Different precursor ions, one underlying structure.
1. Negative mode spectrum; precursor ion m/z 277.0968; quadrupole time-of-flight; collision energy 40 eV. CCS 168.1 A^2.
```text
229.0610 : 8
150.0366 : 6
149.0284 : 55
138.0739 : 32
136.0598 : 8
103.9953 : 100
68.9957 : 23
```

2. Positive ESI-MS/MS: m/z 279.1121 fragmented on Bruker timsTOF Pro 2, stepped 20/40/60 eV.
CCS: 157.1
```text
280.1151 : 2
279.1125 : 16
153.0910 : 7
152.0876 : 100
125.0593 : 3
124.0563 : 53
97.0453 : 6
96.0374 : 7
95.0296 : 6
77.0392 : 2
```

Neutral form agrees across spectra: 278.1041 from 277.0968 as [M-H]-; 278.1048 from 279.1121 as [M+H]+.
Formula: C12H14F4N2O
Fragments: from the [M+H]+ precursor, 152.0876 C9H11FN+; 124.0563 C7H7FN+; 97.0453 C6H6F+; 96.0374 C6H5F+; 95.0296 C6H4F+
Smiles: CCN(CC(=O)NCC(F)(F)F)c1cccc(F)c1
